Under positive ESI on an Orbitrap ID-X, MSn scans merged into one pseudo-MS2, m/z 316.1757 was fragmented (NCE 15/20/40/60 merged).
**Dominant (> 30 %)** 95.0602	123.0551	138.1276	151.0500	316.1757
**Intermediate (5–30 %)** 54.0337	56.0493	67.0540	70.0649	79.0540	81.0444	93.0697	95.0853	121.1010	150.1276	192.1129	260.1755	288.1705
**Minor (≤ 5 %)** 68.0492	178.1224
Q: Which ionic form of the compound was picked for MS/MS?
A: [M+H]+
Q: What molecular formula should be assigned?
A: C16H21N5O2
Q: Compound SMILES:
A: Cc1cn2nnc(C(=O)N3CCCC3C3CCCC3)c2c(=O)[nH]1
